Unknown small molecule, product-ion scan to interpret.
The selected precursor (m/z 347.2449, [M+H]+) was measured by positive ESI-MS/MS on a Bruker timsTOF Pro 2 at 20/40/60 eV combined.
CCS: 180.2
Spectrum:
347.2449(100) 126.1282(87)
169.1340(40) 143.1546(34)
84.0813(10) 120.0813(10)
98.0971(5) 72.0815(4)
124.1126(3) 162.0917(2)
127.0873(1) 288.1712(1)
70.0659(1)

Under [M+H]+, neutral M equals 347.2449 - 1.0073 = 346.2376 Da.
10 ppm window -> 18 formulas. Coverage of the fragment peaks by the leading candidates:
C16H31FN4O3 -1.1 ppm, 93%
C19H30N4O2 +2.2 ppm, 100%
C17H35N2O3P -2.6 ppm, 93%
C18H35ClN2O2 -3.1 ppm, 93%
C12H27FN10O +6.6 ppm, 99%
The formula C19H30N4O2 best accounts for the observed fragments, at +2.2 ppm and RDBE 7.
Consistent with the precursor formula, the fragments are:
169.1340 C9H17N2O+, loss of C10H14N2O
143.1546 C8H19N2+, loss of C11H12N2O2
126.1282 C8H16N+, loss of C11H15N3O2
120.0813 C8H10N+, loss of C11H21N3O2
84.0813 C5H10N+, loss of C14H21N3O2; tetrahydropyridinium (piperidine type)
Explained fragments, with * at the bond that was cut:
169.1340 *C(=O)NC1CCN(CCC)CC1
143.1546 *NC1CCN(CCC)CC1
126.1282 *C1CCN(CCC)CC1
Identified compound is N-[4-(2-{[(1-propylpiperidin-4-yl)carbamoyl]amino}ethyl)phenyl]acetamide; C19H30N4O2; CCCN1CCC(NC(=O)NCCc2ccc(NC(C)=O)cc2)CC1
